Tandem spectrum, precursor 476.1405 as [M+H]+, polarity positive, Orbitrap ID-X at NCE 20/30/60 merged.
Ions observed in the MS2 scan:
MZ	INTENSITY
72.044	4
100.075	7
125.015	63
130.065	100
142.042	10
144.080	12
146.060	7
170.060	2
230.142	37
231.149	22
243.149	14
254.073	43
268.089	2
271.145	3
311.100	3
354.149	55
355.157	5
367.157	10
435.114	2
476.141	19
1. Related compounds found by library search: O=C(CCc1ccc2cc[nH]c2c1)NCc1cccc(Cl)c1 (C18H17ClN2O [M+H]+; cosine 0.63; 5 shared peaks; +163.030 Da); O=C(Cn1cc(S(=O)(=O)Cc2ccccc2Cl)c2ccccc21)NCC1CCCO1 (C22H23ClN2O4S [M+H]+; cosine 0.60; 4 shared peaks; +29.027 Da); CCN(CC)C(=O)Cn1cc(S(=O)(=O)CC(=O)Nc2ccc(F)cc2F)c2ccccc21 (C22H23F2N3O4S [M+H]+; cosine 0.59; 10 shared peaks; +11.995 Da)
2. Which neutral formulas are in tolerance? C23H26ClN3O4S (-0.1 ppm), C26H22ClF4NO (+1.3 ppm), C19H24F3N5O2S2 (+1.8 ppm), C18H26ClF4N3O3S (+2.7 ppm), C12H24F6N7O2PS (-4.6 ppm); 171 CHNOPSFCl formulas within 5 ppm
3. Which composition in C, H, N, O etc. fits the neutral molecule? C23H26ClN3O4S
4. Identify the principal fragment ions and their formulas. 231.149 C14H19N2O+; 142.042 C7H9ClN+; 130.065 C9H8N+; 125.015 C7H6Cl+; 100.075 C5H10NO+
5. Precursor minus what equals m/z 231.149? C9H8ClNO3S
6. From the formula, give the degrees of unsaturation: 12
7. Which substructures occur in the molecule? amide, sulfone, benzene ring, indole, aryl chloride
8. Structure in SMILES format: CCN(CC)C(=O)Cn1cc(S(=O)(=O)CC(=O)NCc2ccccc2Cl)c2ccccc21
